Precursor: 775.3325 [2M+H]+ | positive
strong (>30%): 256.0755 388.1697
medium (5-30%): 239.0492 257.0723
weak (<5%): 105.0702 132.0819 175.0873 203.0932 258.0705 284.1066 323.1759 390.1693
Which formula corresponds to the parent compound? C20H25N3O3S. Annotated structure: Cc1cc(S(N)(=O)=O)ccc1CNC(=O)N1CC(C)(C)C1c1ccccc1. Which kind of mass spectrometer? Bruker timsTOF Pro 2. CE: 40 eV. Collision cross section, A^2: 266.9.
